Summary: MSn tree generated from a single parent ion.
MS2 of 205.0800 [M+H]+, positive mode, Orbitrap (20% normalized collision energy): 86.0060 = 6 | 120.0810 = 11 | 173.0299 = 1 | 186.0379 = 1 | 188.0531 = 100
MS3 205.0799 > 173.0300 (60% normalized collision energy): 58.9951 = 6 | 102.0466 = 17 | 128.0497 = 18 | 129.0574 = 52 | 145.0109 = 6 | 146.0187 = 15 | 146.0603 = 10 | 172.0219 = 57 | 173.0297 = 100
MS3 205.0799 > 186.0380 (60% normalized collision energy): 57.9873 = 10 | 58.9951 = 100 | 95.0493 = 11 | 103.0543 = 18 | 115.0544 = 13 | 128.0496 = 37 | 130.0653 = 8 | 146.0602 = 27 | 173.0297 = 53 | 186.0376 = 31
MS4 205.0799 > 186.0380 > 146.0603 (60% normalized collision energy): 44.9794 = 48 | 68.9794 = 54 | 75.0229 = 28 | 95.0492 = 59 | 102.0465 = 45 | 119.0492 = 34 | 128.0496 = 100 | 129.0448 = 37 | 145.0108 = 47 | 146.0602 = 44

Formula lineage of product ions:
C11H13N2S+ -(CH6N)-> C10H7NS+
C11H13N2S+ -(H5N)-> C11H8NS+
1. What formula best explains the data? C11H12N2S
2. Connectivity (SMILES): c1csc(C(N)Cc2ccccc2)n1
